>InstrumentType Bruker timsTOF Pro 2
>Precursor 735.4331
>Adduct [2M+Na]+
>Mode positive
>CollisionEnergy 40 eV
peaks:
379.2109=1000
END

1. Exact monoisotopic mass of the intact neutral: 356.2212
2. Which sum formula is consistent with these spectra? C20H28N4O2
3. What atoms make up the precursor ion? C40H56N8NaO4+
4. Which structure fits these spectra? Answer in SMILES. CC(=O)Nc1ccc(CNC(=O)c2cc(C(C)C)n(C(C)(C)C)n2)cc1
